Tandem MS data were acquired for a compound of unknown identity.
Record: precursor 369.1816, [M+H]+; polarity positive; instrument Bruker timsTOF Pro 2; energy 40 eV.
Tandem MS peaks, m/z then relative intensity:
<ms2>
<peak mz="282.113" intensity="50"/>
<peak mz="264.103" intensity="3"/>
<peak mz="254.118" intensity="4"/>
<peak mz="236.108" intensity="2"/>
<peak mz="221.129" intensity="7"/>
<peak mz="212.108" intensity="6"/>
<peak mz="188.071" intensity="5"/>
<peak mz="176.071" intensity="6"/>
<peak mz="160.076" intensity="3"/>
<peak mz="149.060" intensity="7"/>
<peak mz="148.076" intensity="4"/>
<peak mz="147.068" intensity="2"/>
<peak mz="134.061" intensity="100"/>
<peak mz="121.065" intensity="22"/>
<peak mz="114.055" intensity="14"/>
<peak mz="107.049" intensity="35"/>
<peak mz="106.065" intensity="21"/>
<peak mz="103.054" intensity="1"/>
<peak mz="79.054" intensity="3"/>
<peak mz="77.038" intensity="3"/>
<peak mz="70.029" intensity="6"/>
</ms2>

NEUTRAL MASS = 368.1736
PRECURSOR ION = C21H25N2O4+
FORMULA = C21H24N2O4
SMILES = c1cc(NC(=O)CCc2ccccc2O)c(C)c(C(=O)N2CCOCC2)c1
